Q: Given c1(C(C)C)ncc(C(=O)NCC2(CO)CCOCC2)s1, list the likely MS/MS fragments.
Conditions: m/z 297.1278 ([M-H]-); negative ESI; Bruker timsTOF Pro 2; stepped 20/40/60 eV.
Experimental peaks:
<pre>
MZ=83.050|INT=11 C5H7O-
MZ=113.061|INT=100 C6H9O2-
MZ=170.082|INT=30 C8H12NO3-
MZ=297.128|INT=68 C14H21N2O3S-
</pre>
Ion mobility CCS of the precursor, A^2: 185.6
